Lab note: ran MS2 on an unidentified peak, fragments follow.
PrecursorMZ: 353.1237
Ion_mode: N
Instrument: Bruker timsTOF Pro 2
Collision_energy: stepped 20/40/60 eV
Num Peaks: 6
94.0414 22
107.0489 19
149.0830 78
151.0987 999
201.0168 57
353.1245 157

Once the [M-H]- adduct is accounted for, M = 353.1237 + 1.0073 = 354.1310 Da.
85 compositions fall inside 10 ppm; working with C16H17F3N4O2 (+1.7 ppm; RDBE 9).
Peak-by-peak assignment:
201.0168 C9H4F3O2-, loss of C7H12N4
151.0987 C7H11N4-, loss of C9H5F3O2
149.0830 C7H9N4-, loss of C9H7F3O2
Fragment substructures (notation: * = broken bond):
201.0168 *C(=O)Cc1ccc(OC(F)(F)F)cc1
151.0987 *N1CCC(c2nnc[nH]2)CC1
149.0830 *N1CCC(c2nnc[nH]2)CC1
What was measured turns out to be O=C(Cc1ccc(OC(F)(F)F)cc1)N1CCC(c2nnc[nH]2)CC1, i.e. C16H17F3N4O2.
